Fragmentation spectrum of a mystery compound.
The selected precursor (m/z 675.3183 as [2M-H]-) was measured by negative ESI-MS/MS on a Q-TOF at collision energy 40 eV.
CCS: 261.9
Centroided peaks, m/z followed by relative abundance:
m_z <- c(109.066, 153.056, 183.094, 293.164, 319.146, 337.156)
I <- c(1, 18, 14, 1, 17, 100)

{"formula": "C20H22N2O3", "smiles": "Cc1ccc(-c2ccncc2)cc1NC(=O)CC1(C(=O)O)CCCC1"}
